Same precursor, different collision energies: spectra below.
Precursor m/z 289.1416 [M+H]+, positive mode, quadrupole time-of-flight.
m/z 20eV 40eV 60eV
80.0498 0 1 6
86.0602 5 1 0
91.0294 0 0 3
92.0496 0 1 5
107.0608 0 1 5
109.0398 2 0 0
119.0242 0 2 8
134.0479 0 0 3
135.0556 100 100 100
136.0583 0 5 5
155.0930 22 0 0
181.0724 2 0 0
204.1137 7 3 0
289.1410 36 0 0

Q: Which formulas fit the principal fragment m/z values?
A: 155.0930 C6H11N4O+, 135.0556 C7H7N2O+
Q: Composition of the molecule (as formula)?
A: C13H16N6O2
Q: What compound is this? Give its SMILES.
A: Cc1ccc(NC(=O)N2CC(O)C(n3ccnn3)C2)cn1
